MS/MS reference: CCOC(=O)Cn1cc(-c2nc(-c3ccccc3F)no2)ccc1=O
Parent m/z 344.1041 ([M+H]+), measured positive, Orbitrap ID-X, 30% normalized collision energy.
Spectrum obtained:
mz 270.068 intens 1.00, mz 208.061 intens 0.75, mz 298.063 intens 0.37, mz 180.029 intens 0.13, mz 133.040 intens 0.12, mz 151.050 intens 0.06, mz 105.033 intens 0.04, mz 288.079 intens 0.04, mz 242.071 intens 0.03, mz 105.045 intens 0.02.
